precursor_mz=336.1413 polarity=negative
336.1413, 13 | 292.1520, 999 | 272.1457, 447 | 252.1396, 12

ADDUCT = [M-H]-
NEUTRAL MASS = 337.1489
FORMULA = C18H21F2NO3
FRAGMENTS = 292.1520 C17H20F2NO-; 272.1457 C17H19FNO-
RDBE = 8
SMILES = O=C(C1CCC(F)(F)CC1)N1CCC(C(=O)O)(c2ccccc2)C1
INSTRUMENT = Orbitrap ID-X
COLLISION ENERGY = NCE 15
